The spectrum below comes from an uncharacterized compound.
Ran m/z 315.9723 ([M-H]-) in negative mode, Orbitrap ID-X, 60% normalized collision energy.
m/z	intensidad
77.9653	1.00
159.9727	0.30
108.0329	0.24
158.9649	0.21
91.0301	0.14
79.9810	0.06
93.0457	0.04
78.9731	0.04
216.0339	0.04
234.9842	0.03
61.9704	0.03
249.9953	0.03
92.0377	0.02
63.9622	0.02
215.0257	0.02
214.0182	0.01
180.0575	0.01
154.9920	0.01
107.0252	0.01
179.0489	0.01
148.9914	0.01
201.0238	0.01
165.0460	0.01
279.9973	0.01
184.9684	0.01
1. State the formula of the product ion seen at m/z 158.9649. C6H3Cl2N-
2. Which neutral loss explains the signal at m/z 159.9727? C5H4N2O2S
3. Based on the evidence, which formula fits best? C11H9Cl2N3O2S
4. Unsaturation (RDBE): 8
5. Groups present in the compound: aniline nitrogen; sulfonamide; benzene ring; pyridine; aryl chloride
6. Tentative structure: c1(S(N)(=O)=O)cccnc1Nc1cccc(Cl)c1Cl
